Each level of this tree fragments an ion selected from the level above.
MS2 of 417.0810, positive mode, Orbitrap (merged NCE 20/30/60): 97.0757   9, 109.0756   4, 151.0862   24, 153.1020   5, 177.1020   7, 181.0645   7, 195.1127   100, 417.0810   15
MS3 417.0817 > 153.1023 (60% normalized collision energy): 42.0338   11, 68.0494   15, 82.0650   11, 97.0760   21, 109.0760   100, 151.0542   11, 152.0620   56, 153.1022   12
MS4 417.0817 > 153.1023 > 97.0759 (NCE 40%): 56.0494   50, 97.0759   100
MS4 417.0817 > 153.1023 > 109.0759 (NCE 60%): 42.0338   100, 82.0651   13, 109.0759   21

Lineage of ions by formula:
C20H22BrN2O3+ -(C12H9BrO2)-> C8H13N2O+ -(C3H4O)-> C5H9N2+
C20H22BrN2O3+ -(C12H9BrO2)-> C8H13N2O+ -(C2H4O)-> C6H9N2+
Which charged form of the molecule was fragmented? [M+H]+
Proposed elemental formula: C20H21BrN2O3
Inferred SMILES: CC(=O)c1c(C)nn(CC(O)COc2ccc3cc(Br)ccc3c2)c1C
